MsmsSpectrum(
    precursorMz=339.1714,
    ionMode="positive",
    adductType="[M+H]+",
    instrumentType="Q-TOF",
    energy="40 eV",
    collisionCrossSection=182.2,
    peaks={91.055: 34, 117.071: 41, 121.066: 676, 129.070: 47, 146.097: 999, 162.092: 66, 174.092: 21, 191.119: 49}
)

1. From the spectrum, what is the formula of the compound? C20H22N2O3
2. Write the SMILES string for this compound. Cc1cc(O)ccc1CC(=O)N1CCC(C(N)=O)(c2ccccc2)C1
3. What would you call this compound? 1-[2-(4-hydroxy-2-methylphenyl)acetyl]-3-phenylpyrrolidine-3-carboxamide
